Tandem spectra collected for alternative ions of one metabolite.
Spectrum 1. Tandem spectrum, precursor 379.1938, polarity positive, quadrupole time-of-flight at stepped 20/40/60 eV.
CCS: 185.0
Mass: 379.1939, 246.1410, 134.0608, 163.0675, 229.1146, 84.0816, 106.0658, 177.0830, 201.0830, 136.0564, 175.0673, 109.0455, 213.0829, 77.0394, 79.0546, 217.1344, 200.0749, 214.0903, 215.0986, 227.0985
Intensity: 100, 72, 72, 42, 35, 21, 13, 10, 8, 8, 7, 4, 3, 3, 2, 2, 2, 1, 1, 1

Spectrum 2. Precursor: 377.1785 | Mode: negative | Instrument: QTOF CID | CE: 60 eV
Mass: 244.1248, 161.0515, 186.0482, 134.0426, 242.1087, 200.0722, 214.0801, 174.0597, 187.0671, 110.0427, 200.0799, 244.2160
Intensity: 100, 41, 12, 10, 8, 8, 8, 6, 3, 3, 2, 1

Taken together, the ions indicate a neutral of 378.1865 from 379.1938 as [M+H]+; 378.1858 from 377.1785 as [M-H]-.
Formula: C22H23FN4O
Fragments: from the [M-H]- precursor, 244.1248 C14H15FN3-; 242.1087 C14H13FN3-; 214.0801 C12H9FN3-; 186.0482 C10H5FN3-; 161.0515 C9H6FN2-
Smiles: Cc1ccc(CC(=O)N2CCCCC2c2ncc(-c3cccc(F)c3)[nH]2)cn1
